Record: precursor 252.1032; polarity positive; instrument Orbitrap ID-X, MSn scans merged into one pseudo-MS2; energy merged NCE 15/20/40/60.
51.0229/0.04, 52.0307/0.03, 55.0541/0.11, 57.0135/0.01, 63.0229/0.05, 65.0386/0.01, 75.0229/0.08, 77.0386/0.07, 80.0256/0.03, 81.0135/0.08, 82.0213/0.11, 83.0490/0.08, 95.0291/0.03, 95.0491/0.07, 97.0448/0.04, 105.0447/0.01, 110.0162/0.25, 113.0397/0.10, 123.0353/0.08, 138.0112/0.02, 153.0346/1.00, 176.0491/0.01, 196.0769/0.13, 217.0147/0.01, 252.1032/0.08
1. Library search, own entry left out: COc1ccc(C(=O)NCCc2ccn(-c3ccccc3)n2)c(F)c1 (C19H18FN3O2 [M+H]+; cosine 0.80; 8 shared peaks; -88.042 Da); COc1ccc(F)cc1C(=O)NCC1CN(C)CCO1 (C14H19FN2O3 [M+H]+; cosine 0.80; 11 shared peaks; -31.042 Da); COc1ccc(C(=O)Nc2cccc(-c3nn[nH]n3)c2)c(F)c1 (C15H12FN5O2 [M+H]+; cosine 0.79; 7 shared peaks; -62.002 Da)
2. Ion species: [M+H-H2O]+
3. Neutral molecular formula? C13H16FNO4
4. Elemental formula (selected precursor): C13H15FNO3+
5. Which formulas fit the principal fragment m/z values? 196.0769 C10H11FNO2+; 153.0346 C8H6FO2+; 110.0162 C6H3FO+; 82.0213 C5H3F+; 55.0541 C4H7+
6. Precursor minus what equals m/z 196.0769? C3H4O
7. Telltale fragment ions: 77.0386 = phenyl
8. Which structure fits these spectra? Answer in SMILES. COc1ccc(C(=O)NC(C)C(C)C(=O)O)c(F)c1
